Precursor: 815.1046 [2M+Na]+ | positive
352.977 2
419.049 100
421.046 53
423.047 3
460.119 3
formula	C19H17BrN4O
instrument	Bruker timsTOF Pro 2
collision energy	20/40/60 eV combined
ccs	270.6
